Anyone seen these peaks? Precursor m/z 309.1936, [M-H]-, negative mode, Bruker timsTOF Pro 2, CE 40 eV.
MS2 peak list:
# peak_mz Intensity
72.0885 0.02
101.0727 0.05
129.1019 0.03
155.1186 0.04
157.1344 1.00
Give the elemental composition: C15H26N4O3. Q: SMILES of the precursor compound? CCN(CC(=O)NC(C)(C)C)C(=O)NCc1nc(C)c(C)o1. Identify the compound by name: N-tert-butyl-2-({[(4,5-dimethyl-1,3-oxazol-2-yl)methyl]carbamoyl}(ethyl)amino)acetamide.
